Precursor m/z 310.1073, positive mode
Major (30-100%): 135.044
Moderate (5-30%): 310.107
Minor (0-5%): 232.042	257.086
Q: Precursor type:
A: [M+H]+
Q: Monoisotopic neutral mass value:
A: 309.1001
Q: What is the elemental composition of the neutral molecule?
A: C18H15NO4
Q: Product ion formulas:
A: 135.044 C8H7O2+
Q: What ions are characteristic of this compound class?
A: 135.044 = methylenedioxybenzyl or methoxybenzoyl
Q: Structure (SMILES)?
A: COc1ccc(C(=O)Oc2cc(=O)n(C)c3ccccc23)cc1
Q: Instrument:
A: Orbitrap ID-X
Q: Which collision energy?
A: 15% (normalized)
